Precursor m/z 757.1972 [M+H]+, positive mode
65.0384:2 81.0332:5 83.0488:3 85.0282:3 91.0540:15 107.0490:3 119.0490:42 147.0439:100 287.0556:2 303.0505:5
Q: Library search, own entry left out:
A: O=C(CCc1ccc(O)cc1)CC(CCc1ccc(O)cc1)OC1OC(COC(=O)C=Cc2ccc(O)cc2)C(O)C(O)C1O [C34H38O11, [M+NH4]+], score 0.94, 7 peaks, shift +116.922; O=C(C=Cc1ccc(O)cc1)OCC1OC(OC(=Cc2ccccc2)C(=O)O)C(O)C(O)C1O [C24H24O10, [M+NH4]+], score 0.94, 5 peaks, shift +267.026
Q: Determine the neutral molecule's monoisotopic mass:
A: 756.1902
Q: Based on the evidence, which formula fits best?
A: C36H36O18
Q: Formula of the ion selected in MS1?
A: C36H37O18+
Q: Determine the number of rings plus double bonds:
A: 19
Q: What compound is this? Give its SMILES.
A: O=c1c(OC2OC(COC3OC(C)C(O)C(O)C3O)C(OC(=O)C=Cc3ccc(O)cc3)C(O)C2O)c(-c2ccc(O)c(O)c2)oc2cc(O)cc(O)c12
Q: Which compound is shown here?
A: Variabiloside E
Q: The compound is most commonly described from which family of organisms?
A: Rubiaceae
Q: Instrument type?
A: Orbitrap ID-X
Q: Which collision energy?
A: 60% (normalized)
